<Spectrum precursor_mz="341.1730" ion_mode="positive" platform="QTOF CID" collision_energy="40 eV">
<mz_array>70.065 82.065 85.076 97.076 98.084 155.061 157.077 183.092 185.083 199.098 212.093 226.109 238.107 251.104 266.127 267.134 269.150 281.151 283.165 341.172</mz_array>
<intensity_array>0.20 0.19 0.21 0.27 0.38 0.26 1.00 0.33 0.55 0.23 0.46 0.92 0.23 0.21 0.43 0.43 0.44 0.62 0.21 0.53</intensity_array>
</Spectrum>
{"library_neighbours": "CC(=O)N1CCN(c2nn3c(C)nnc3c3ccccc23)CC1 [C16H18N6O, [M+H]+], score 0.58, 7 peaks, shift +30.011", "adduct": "[M+H]+", "formula": "C17H20N6O2", "fragments": "281.151 C15H17N6+, 269.150 C14H17N6+, 226.109 C12H12N5+, 212.093 C11H10N5+, 185.083 C10H9N4+", "smiles": "COCC(=O)N1CCN(c2nn3c(C)nnc3c3ccccc23)CC1"}
